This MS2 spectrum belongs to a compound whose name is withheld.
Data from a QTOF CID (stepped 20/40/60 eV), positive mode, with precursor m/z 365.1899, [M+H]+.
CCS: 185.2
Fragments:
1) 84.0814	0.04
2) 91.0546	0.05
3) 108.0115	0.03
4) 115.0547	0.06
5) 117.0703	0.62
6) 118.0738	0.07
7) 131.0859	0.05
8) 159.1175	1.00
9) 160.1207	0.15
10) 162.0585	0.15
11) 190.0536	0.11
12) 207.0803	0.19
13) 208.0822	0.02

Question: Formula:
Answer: C19H28N2O3S
Question: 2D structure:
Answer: CC1(C)CCC(NC(=O)C2CCN(S(C)(=O)=O)CC2)c2ccccc21
